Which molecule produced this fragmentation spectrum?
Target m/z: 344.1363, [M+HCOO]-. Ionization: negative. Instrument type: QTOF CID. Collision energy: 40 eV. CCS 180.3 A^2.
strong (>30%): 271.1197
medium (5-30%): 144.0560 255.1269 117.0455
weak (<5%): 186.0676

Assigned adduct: [M+HCOO]-. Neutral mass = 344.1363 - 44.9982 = 299.1381 Da.
With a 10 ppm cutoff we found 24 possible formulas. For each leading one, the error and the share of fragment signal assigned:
C15H17N5O2 -0.4 ppm, 100%
C10H18ClN9 +2.4 ppm, 98%
C12H18FN5O3 -4.2 ppm, 98%
C13H22N3O3P -6.0 ppm, 98%
Peak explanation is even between C15H17N5O2 and C10H18ClN9. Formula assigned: C15H17N5O2 (-0.4 ppm, RDBE 10).
Interpreting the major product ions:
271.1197 C14H15N4O2-, loss of C2H3NO2
255.1269 C14H15N4O-, loss of C2H3NO3
144.0560 C8H6N3-, loss of C8H12N2O4
117.0455 C7H5N2-, loss of C9H13N3O4
Structural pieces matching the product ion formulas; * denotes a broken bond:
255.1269 *C1CCCN(C(=O)c2ccc(-n3cnnc3)cc2)C1
144.0560 *c1ccc(-n2cnnc2)cc1
The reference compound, NC(=O)C1CCCN(C(=O)c2ccc(-n3cnnc3)cc2)C1, has the formula C15H17N5O2.
